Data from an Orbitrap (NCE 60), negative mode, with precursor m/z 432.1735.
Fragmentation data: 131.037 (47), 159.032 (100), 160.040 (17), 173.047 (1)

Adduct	[M-H]-
Formula	C25H27N3O2S
Precursor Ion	C25H26N3O2S-
Class	Organoheterocyclic compounds > Diazinanes > Piperazines
Smiles	C1CN(CCCCOc2ccc3ccc(=O)[nH]c3c2)CCN1c1cccc2sccc12
Name	Brexpiprazole
